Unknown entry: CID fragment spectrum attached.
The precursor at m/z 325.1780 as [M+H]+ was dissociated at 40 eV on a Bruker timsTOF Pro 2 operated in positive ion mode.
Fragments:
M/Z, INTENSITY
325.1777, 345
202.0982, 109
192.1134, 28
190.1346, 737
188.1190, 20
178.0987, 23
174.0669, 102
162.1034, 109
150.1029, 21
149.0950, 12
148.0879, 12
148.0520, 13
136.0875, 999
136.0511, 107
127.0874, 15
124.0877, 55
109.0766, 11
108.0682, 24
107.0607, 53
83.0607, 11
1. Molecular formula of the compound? C17H20N6O
2. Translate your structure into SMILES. c1(C)nc(C)cc(N2CCC(n3c(=O)[nH]c4cccnc43)CC2)n1
